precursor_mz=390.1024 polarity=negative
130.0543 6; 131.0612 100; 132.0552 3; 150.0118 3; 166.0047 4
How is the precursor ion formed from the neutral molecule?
[M+HCOO]-
Top-ranked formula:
C18H17ClFN3O
Report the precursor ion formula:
C19H18ClFN3O3-
Assign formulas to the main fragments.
150.0118 C8H5ClN-; 131.0612 C8H7N2-
So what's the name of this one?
2-(2-chloro-6-fluorophenyl)-N-[2-(2-methyl-1H-1,3-benzodiazol-1-yl)ethyl]acetamide
Any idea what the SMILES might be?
Cc1nc2ccccc2n1CCNC(=O)Cc1c(F)cccc1Cl
Instrument:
Bruker timsTOF Pro 2
Which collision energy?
60 eV
CCS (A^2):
192.1
